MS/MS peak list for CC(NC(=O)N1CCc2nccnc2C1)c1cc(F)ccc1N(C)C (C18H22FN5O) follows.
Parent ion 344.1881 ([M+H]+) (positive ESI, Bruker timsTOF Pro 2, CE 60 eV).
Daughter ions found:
109.0455 [9] "C7H6F+"
119.0614 [10]
125.0644 [2] "C7H8FN+"
135.0504 [3] "C8H6FN+"
136.0564 [100] "C8H7FN+"
150.0725 [11] "C9H9FN+"
151.0801 [32] "C9H10FN+"
162.0671 [6] "C8H8N3O+"
166.1037 [12] "C10H13FN+"
Ion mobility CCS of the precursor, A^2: 184.5
